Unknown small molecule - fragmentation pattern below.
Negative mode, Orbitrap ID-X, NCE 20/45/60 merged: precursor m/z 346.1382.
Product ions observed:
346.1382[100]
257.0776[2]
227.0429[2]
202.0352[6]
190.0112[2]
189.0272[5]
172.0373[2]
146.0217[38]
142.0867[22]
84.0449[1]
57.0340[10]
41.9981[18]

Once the [M-H]- adduct is accounted for, M = 346.1382 + 1.0073 = 347.1455 Da.
Formula: C15H20F3N3O3, -0.6 ppm, RDBE 6 (one of 31 candidates at 5 ppm).
Fragment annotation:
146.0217 C6H3F3N-, loss of C9H16N2O3
142.0867 C7H12NO2-, loss of C8H7F3N2O
57.0340 C3H5O-, loss of C12H14F3N3O2
41.9981 CNO-, loss of C14H19F3N2O2; cyanate
Verdict: CC1COCC(CO)(CNC(=O)c2ccnc(C(F)(F)F)c2)N1C (formula C15H20F3N3O3).
Stereochemistry: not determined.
